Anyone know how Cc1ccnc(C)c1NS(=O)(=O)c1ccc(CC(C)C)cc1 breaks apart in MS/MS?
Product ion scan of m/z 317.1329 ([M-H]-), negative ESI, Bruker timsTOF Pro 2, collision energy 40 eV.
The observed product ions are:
intense, 30-100% at m/z 197.0642 [C10H13O2S-] / 133.1019 [C10H13-].
moderate, 5-30% at m/z 149.0967 / 154.0094 [C7H6O2S-].
faint, 0-5% at m/z 106.0407 / 90.0449.
